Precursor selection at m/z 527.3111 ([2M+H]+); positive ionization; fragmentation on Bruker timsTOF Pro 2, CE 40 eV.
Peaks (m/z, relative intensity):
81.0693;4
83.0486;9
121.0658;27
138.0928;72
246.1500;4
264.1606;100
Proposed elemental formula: C15H21NO3
Product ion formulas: 264.1606 C15H22NO3+, 246.1500 C15H20NO2+, 138.0928 C8H12NO+, 121.0658 C8H9O+, 83.0486 C5H7O+, 81.0693 C6H9+
What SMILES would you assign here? O=C(CC1CCOCC1)NCCc1cccc(O)c1
State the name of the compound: N-[2-(3-hydroxyphenyl)ethyl]-2-(oxan-4-yl)acetamide
